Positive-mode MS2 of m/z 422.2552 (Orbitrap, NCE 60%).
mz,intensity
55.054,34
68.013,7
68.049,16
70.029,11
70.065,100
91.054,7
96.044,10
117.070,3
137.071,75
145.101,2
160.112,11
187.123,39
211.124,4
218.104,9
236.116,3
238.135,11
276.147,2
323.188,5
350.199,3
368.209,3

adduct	[M+H]+
formula	C24H31N5O2
smiles	O=C(NCC1CC1)c1cc(N2CCC(O)C2)nc(N2CCCC(c3ccccc3)C2)n1
